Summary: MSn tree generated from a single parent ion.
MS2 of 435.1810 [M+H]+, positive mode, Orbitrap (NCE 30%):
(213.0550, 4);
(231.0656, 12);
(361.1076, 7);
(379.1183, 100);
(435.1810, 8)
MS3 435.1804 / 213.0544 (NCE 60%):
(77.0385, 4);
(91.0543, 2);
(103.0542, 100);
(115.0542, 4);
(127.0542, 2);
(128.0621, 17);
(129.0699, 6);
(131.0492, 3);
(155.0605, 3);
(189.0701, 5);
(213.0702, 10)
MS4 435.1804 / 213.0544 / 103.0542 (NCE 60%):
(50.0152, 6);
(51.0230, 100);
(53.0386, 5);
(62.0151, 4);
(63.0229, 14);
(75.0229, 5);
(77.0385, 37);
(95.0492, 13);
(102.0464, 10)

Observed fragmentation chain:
C26H27O6+, minus C13H18O3 gives C13H9O3+
{"formula": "C26H26O6", "smiles": "COc1cc(O)ccc1-c1coc2c(CC=C(C)C)c3c(c(O)c2c1=O)C=CC(C)(C)O3"}
